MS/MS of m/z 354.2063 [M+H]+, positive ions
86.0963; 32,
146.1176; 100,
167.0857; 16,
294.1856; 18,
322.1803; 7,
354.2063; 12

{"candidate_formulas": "C22H27NO3 (-0.2 ppm), C13H29FN5O3P (-0.5 ppm), C16H33Cl2N3O (-3.0 ppm), C17H27F4NO2 (+3.5 ppm); 16 CHNOPSFCl formulas within 5 ppm", "formula": "C22H27NO3", "precursor_ion": "C22H28NO3+", "fragments": "322.1803 C21H24NO2+; 294.1856 C20H24NO+; 167.0857 C13H11+; 146.1176 C7H16NO2+; 86.0963 C5H12N+", "class": "Carboxylic acids and derivatives / Amino acids, peptides, and analogues", "smiles": "COC(=O)C(CC(C)C)NC(=O)CC(c1ccccc1)c1ccccc1", "instrument": "Orbitrap ID-X", "collision_energy": "NCE 15%"}
